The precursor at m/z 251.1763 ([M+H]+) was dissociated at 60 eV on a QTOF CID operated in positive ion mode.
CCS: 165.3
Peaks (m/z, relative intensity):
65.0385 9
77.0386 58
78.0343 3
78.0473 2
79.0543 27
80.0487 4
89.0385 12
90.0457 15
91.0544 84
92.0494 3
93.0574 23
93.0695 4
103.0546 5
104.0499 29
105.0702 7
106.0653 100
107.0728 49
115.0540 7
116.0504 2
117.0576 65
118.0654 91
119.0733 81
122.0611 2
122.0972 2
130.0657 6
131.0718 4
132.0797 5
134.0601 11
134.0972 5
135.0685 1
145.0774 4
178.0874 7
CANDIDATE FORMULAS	C7H22N8S (+0.8 ppm), C12H27O3P (-3.0 ppm), C14H22N2O2 (+3.6 ppm); 8 CHNOPSFCl formulas within 10 ppm
FORMULA	C14H22N2O2
PRECURSOR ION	C14H23N2O2+
FRAGMENTS	119.0733 C8H9N+; 118.0654 C8H8N+; 117.0576 C8H7N+; 106.0653 C7H8N+; 91.0544 C7H7+
DIAGNOSTIC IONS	77.0386 = phenyl
GROUPS	amide; alcohol; aniline nitrogen; benzene ring
SMILES	CCC(C)NC(=O)c1ccc(NCCO)c(C)c1
